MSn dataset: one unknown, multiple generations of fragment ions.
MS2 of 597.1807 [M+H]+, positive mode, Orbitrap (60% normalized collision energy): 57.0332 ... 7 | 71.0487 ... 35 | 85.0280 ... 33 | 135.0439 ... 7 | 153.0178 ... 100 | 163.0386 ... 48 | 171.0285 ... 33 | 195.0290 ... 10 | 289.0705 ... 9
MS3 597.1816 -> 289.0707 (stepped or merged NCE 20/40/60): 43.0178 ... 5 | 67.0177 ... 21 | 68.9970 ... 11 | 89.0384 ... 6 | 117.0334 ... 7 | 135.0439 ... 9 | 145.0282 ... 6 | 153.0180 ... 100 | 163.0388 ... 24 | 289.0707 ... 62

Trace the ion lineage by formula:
C27H33O15+ -(C12H20O9)-> C15H13O6+
Deduce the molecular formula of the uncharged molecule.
C27H32O15
In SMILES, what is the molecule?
CC1OC(OC2C(Oc3cc(O)c4c(c3)OC(c3ccc(O)c(O)c3)CC4=O)OC(CO)C(O)C2O)C(O)C(O)C1O
Record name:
Neoeriocitrin
